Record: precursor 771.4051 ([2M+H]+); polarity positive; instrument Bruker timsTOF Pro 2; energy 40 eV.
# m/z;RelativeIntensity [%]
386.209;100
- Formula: C21H27N3O4
